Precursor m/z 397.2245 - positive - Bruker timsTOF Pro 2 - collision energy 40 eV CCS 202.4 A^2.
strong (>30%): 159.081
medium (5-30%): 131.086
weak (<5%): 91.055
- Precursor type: [M+H]+
- Monoisotopic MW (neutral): 396.2161
- Assignment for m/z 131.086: C10H11+
- Formula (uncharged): C22H28N4O3
- Elucidated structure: COCC(=O)Nc1c[nH]nc1C1CCCN(C(=O)c2ccc3c(c2)CCCC3)C1
